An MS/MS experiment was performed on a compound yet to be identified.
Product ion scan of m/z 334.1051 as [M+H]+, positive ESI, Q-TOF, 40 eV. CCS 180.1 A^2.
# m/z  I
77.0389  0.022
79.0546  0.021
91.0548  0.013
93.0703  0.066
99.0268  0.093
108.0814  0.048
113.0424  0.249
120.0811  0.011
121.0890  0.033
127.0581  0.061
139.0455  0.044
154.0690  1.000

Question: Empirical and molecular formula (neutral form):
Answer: C16H19N3OS2
Question: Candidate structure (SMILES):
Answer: CCc1cc2c(=O)n(Cc3nc(C(C)(C)C)cs3)cnc2s1
